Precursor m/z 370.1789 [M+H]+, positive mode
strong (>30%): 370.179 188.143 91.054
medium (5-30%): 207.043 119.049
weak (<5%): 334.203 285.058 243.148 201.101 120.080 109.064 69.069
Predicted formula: C20H24ClN5. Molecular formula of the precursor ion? C20H25ClN5+. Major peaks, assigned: 243.148 C13H17N5+, 207.043 C9H8ClN4+, 188.143 C13H18N+, 91.054 C7H7+. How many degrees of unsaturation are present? 11. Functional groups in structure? tertiary amine, benzene ring, piperidine, pyrimidine, aryl chloride. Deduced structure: CC1CCN(Cc2ccccc2)CC1N(C)c1nc(Cl)nc2[nH]ccc12. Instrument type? Orbitrap ID-X. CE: NCE 20/45/60 merged.
